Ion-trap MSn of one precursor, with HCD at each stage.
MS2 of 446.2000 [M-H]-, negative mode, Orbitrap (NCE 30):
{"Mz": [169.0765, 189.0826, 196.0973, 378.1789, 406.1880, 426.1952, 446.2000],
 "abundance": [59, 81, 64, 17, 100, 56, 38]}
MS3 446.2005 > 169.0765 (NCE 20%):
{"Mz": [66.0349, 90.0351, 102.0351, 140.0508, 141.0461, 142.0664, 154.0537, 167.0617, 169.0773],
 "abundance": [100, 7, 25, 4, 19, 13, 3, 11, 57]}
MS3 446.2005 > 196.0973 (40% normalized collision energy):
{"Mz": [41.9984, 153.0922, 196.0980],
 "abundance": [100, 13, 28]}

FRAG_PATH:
C22H26F2N5O3- -(C12H12F2N4)-> C10H14NO3-
1. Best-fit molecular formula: C22H27F2N5O3
2. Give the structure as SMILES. C1CC2(C(=O)O)CCC1(C(=O)NCCc1cn(Cc3ccc(C(C)(F)F)cn3)nn1)CC2
